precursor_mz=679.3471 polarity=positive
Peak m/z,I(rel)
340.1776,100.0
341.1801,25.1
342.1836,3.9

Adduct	[2M+H]+
Formula	C18H21N5O2
Instrument	Bruker timsTOF Pro 2
Collision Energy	20 eV
Ccs	246.7
